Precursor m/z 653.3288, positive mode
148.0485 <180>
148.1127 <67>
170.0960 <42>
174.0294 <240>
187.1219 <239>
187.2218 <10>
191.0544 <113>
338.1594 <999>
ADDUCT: [2M+Na]+
FORMULA: C16H21N5O2
FRAGMENTS: 338.1594 C16H21N5NaO2+; 191.0544 C6H8N4NaO2+; 148.1127 C10H14N+; 148.0485 C5H7N3NaO+
SMILES: CCCNc1ccc(CNC(=O)Nc2nccn(C)c2=O)cc1
NAME: 1-(4-methyl-3-oxo-3,4-dihydropyrazin-2-yl)-3-{[4-(propylamino)phenyl]methyl}urea
INSTRUMENT: Bruker timsTOF Pro 2
COLLISION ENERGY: 40 eV
CCS: 255.4
